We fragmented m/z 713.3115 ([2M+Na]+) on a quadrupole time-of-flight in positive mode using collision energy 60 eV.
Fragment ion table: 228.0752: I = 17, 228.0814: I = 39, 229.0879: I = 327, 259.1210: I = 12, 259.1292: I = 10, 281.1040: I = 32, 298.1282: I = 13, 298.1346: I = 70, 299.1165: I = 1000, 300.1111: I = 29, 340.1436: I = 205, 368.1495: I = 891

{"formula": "C17H20FN5O2", "fragments": "368.1495 C17H20FN5NaO2+", "smiles": "CC(=O)NCc1cn(C2CCCN(c3ccc(F)cc3C)C2=O)nn1"}
